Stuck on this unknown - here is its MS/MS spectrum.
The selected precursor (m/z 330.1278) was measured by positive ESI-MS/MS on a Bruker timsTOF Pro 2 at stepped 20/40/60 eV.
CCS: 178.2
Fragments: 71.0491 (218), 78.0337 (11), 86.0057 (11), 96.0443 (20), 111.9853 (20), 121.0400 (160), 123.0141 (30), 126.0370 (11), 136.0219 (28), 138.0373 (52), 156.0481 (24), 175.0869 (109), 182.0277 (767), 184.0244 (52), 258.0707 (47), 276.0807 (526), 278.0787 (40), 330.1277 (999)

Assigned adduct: [M+H]+. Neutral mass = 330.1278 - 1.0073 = 329.1205 Da.
The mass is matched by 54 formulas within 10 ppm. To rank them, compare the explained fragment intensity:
C17H19N3O2S +2.2 ppm, 95%
C9H21ClFN7OS +1.3 ppm, 83%
C14H20FN3O3S -1.3 ppm, 68%
C10H19N9S2 +0.1 ppm, 67%
Formula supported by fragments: C17H19N3O2S, +2.2 ppm, RDBE 10.
Breaking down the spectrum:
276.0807 C13H14N3O2S+, loss of C4H6
258.0707 C13H12N3OS+, loss of C4H8O
182.0277 C8H8NO2S+, loss of C9H12N2
175.0869 C10H11N2O+, loss of C7H9NOS
138.0373 C7H8NS+, loss of C10H12N2O2
121.0400 C6H5N2O+, loss of C11H15NOS
71.0491 C4H7O+, loss of C13H13N3OS
Substructure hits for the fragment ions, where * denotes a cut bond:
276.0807 *N(C(=O)c1csc(C2CCCO2)n1)c1cccnc1
258.0707 *c1nc(C(=O)N(CC2CC2)c2cccnc2)cs1
182.0277 *C(=O)c1csc(C2CCCO2)n1
175.0869 *C(=O)N(CC1CC1)c1cccnc1
The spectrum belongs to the C17H19N3O2S compound O=C(c1csc(C2CCCO2)n1)N(CC1CC1)c1cccnc1.
